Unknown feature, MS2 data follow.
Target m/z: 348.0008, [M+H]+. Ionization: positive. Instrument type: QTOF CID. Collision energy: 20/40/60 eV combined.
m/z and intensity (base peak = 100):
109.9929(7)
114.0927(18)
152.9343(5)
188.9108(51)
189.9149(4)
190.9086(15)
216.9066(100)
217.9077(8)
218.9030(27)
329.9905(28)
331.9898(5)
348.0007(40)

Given [M+H]+, one obtains M = 348.0008 - 1.0073 = 346.9935 Da.
Allowing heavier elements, C13H15BrClNO3 fits at +3.3 ppm (RDBE 6).
Fragment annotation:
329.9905 C13H14BrClNO2+, loss of water (H2O)
216.9066 C7H3BrClO+, loss of C6H13NO2
188.9108 C6H3BrCl+, loss of C7H13NO3
152.9343 C6H2Br+, loss of C7H14ClNO3
114.0927 C6H12NO+, loss of C7H4BrClO2
109.9929 C6H3Cl+, loss of C7H13BrNO3
Which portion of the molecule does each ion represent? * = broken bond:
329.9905 *CC1CC(OC)CN1C(=O)c1cc(Cl)ccc1Br
216.9066 *C(=O)c1cc(Cl)ccc1Br
188.9108 *c1cc(Cl)ccc1Br
152.9343 *c1ccc(Br)c(*)c1
Output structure COC1CC(CO)N(C(=O)c2cc(Cl)ccc2Br)C1, formula C13H15BrClNO3.
